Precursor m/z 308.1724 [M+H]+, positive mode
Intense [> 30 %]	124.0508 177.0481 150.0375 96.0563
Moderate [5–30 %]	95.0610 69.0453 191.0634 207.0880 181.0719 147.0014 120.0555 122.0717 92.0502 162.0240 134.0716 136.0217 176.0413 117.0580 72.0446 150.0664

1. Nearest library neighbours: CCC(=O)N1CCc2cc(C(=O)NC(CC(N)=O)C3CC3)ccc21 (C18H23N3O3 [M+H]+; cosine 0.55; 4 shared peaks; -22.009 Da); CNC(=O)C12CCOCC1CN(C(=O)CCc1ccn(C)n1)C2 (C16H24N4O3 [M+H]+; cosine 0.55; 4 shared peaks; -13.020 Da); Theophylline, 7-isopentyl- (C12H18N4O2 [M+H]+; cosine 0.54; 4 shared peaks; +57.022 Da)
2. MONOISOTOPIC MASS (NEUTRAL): 307.1644
3. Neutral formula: C14H21N5O3
4. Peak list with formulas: 207.0880 C9H11N4O2+, 92.0502 C6H6N+, 72.0446 C3H6NO+
5. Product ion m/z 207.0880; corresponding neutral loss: C5H11NO
6. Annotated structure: CC(C(=O)NC(C)(C)C)n1cnc2c1c(=O)n(C)c(=O)n2C
7. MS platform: Bruker timsTOF Pro 2
8. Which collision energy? 60 eV
9. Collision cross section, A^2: 176.4
